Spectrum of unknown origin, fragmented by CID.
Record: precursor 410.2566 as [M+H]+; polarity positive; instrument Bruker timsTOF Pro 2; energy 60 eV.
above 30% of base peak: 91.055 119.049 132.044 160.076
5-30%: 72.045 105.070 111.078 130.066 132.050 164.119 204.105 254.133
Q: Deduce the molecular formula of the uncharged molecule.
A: C23H31N5O2
Q: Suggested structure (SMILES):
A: CC1c2nnc(C3CCCC3)n2CCN1C(=O)c1ccccc1CN1CCOCC1
Q: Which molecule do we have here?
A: 4-[(2-{3-cyclopentyl-8-methyl-5H,6H,7H,8H-[1,2,4]triazolo[4,3-a]pyrazine-7-carbonyl}phenyl)methyl]morpholine
